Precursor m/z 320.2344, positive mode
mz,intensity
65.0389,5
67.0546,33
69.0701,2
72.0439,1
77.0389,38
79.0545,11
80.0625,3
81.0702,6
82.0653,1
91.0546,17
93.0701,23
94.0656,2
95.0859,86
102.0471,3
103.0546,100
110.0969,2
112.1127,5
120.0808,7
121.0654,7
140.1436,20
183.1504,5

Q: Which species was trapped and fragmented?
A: [M+H]+
Q: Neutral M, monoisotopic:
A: 319.2260
Q: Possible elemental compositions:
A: C11H29N9S (+1.4 ppm), C16H34NO3P (-1.6 ppm), C17H34ClNO2 (-2.1 ppm), C18H29N3O2 (+3.6 ppm), C11H26FN9O (+8.4 ppm); 10 CHNOPSFCl formulas within 10 ppm
Q: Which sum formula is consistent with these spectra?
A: C18H29N3O2
Q: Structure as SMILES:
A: CN(C)CC1(CNC(=O)NC(CO)c2ccccc2)CCCC1
Q: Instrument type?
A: Bruker timsTOF Pro 2
Q: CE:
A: 60 eV
Q: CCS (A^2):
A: 177.4
